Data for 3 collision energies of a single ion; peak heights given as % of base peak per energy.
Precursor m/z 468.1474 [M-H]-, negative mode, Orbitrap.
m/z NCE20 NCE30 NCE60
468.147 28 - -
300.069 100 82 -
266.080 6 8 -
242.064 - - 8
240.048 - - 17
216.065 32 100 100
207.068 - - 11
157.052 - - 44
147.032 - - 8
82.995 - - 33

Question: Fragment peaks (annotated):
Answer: 300.069 C16H14NO3S-, 240.048 C14H10NOS-, 82.995 C4H3S-
Question: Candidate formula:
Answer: C25H27NO6S
Question: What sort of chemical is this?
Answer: Quinolines and derivatives / Phenylquinolines
Question: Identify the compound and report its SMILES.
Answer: COC(=O)C1=C(C)NC2=C(C(=O)CC(c3cccs3)C2)C1c1ccc(OC)c(OC)c1OC
